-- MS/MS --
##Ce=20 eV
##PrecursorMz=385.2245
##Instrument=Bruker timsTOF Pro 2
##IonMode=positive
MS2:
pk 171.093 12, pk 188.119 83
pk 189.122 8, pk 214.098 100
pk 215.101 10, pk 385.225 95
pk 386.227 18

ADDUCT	[M+H]+
NEUTRAL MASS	384.2161
PRECURSOR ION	C21H29N4O3+
FRAGMENTS	214.098 C12H12N3O+, 188.119 C11H14N3+, 171.093 C11H11N2+
FORMULA	C21H28N4O3
RDBE	10
GROUPS	carboxylic acid, urea, benzene ring, imidazole
SMILES	CC(NC(=O)NCc1nc2ccccc2n1C1CC1)C1CC(C(=O)O)C1(C)C
